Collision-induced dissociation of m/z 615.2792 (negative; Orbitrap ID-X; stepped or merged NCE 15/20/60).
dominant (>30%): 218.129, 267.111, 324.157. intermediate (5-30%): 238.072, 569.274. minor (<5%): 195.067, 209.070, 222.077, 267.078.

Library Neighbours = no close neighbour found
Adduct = [M+HCOO]-
Neutral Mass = 570.2815
Formula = C29H34N10O3
Neutral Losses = CH2O2 (formic acid from the adduct) to 569.274
Smiles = CCn1nnc2c(N3CCOCC3)nc(-c3ccc(NC(=O)Nc4ccc(C(=O)N5CCN(C)CC5)cc4)cc3)nc21
